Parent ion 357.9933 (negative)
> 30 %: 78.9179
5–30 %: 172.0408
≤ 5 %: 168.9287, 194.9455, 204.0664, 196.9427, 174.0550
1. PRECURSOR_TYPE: [M-H]-
2. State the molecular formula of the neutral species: C13H14BrNO6
3. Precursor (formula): C13H13BrNO6-
4. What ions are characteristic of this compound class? 78.9179 = bromide
5. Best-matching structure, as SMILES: COCCN(CC(=O)O)C(=O)c1cc(Br)c2c(c1)OCO2
6. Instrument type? Bruker timsTOF Pro 2
7. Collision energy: 40 eV
8. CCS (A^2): 240.9
